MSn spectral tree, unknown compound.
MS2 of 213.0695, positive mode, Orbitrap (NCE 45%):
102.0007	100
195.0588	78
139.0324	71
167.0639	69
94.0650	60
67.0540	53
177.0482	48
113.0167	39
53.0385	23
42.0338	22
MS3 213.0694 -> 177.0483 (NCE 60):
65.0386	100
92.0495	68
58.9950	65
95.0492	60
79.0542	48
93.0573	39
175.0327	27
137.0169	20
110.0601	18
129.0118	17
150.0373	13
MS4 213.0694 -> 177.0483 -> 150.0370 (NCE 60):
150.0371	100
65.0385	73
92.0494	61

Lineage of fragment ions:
C9H13N2O2S+ -(H4O2)-> C9H9N2S+ -(CHN)-> C8H8NS+
ADDUCT: [M+H]+
FORMULA: C9H12N2O2S
SMILES: O=C(O)C1CCCN(c2nccs2)C1
